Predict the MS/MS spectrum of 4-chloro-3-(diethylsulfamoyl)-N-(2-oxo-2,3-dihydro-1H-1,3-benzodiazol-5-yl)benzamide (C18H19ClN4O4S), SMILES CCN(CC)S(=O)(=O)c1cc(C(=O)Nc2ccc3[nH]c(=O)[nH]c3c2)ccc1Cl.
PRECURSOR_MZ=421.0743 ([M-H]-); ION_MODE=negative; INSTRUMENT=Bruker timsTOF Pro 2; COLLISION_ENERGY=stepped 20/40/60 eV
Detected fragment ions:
- + (up to 5%): 248.046 [C14H6N3O2-] / 136.044 [C4H10NO2S-] / 206.049 / 146.035 [C7H4N3O-]
- ++ (5 to 30%): 249.055 / 285.032 / 284.024 [C14H7ClN3O2-]
- +++ (over 30%): 421.075 [C18H18ClN4O4S-] / 174.031 [C8H4N3O2-]
CCS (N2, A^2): 200.9
